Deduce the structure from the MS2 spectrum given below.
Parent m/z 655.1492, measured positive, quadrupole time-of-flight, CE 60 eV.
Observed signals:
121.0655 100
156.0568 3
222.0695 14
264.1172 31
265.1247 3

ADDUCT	[2M+H]+
NEUTRAL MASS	327.0711
PRECURSOR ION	C26H35N6O6S4+
FRAGMENTS	121.0655 C8H9O+
FORMULA	C13H17N3O3S2
RDBE	7
GROUPS	sulfone; methoxy; benzene ring
SMILES	CCCNc1nnc(S(=O)(=O)Cc2cccc(OC)c2)s1
